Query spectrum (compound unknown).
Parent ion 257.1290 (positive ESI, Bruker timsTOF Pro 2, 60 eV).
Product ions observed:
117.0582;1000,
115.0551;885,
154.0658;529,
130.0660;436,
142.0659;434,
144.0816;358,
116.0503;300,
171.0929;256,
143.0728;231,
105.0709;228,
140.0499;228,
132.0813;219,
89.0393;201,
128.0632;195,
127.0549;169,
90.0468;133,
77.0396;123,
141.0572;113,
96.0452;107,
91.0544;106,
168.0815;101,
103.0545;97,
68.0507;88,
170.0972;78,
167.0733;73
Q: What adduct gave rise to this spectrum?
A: [M+H]+
Q: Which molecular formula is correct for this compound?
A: C15H16N2O2
Q: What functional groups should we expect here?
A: amide; benzene ring
Q: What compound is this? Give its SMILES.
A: c12c(C)cccc1N(C(=O)c1oc(C)nc1C)CC2
